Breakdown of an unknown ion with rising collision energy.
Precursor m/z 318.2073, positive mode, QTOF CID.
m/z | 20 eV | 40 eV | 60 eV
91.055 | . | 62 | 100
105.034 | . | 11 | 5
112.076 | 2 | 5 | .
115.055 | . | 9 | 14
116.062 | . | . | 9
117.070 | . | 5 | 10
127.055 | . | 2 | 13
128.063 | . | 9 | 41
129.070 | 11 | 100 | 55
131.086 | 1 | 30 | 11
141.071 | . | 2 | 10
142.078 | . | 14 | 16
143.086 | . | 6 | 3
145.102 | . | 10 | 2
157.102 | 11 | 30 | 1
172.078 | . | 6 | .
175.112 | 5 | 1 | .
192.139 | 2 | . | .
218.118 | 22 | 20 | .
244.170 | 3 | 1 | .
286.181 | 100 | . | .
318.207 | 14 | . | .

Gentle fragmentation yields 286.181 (C18H24NO2+) as the main ion, while stronger fragmentation makes 91.055 (C7H7+) the main ion.
Q: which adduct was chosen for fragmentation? [M+H]+
Candidate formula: C19H27NO3
SMILES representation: C(=O)(CC1(OC)CCC1)NCC1(c2ccccc2)CCOCC1
